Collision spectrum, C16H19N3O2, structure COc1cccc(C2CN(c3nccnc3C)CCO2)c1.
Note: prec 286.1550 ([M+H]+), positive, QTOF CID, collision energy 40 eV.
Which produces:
240.113 14 C14H14N3O+
164.082 38 C8H10N3O+
152.082 10 C7H10N3O+
136.087 63 C7H10N3+
135.080 25 C9H11O+
134.072 37 C7H8N3+
123.079 12 C8H11O+
121.065 45 C8H9O+
120.056 51 C6H6N3+
119.061 13 C7H7N2+
109.076 53
108.056 15 C5H6N3+
107.061 14 C6H7N2+
95.061 100 C5H7N2+
93.046 19 C5H5N2+
83.061 13
